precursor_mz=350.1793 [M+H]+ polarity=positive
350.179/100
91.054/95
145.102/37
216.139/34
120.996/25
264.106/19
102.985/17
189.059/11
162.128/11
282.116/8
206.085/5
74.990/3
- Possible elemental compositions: C12H27N7OS2 (+0.5 ppm), C14H22F3N5O2 (-1.5 ppm), C19H27NO3S (+2.5 ppm), C11H26ClF2N5O3 (+8.0 ppm), C9H22F3N7O4 (+10.0 ppm); 39 CHNOPSFCl formulas within 10 ppm
- Provide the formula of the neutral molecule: C19H27NO3S
- MS2 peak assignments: 216.139 C14H18NO+; 145.102 C11H13+; 91.054 C7H7+
- SMILES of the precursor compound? O=C(CCS(=O)(=O)C1CCCC1)NCC1(c2ccccc2)CCC1
- MS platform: Bruker timsTOF Pro 2
- Which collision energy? stepped 20/40/60 eV
- CCS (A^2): 186.8
